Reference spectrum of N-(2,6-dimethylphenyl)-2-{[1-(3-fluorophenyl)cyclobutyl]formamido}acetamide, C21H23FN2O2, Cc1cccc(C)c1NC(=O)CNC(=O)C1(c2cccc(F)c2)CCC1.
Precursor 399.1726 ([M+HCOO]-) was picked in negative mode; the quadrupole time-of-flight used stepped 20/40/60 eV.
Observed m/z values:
{"mz_array": [101.042,120.081,121.045,149.077,203.083,204.045,204.050,353.167], "intensity_array": [3,3,3,9,33,7,2,100], "assignment": ["","C8H10N-","C8H6F-","C10H10F-","C11H11N2O2-","","","C21H22FN2O2-"]}
Collision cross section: 193.0
